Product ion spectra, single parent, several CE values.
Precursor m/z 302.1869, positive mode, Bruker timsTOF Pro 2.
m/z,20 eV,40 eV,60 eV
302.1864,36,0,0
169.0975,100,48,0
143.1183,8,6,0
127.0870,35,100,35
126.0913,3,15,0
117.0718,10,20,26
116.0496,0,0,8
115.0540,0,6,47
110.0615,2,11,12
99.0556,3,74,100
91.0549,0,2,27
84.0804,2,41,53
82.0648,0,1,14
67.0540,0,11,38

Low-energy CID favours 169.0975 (C8H13N2O2+), whereas high-energy CID favours 99.0556 (C4H7N2O+).
adduct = [M+H]+
fragments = 169.0975 C8H13N2O2+; 127.0870 C6H11N2O+; 126.0913 C7H12NO+; 117.0718 C9H9+; 115.0540 C9H7+; 110.0615 C6H8NO+; 99.0556 C4H7N2O+; 91.0549 C7H7+
formula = C17H23N3O2
smiles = CC(=O)NC1CCN(C(=O)NC2CC2c2ccccc2)CC1
